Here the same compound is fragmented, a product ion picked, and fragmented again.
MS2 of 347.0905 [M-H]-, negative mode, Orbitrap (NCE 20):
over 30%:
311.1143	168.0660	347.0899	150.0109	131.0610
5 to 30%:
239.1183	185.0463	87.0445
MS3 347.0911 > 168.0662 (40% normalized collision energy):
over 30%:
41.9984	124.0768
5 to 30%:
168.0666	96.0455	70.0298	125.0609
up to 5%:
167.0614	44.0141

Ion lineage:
C16H16ClN4O3- -(C8H6ClN3)-> C8H10NO3-
{"formula": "C16H17ClN4O3", "smiles": "O=C(NC1CCC(C(=O)O)CC1)c1cnnn1-c1ccccc1Cl"}
